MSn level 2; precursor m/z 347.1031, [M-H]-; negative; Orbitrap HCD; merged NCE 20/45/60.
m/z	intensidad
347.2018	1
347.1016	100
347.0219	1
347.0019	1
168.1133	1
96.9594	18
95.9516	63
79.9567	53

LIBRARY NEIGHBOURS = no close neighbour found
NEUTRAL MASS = 348.1104
FORMULA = C12H20N4O6S
CLASS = Carboxylic acids and derivatives
SMILES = O=C(NC1CCNCC1)C1CCC2CN1C(=O)N2OS(=O)(=O)O
NAME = Relebactam
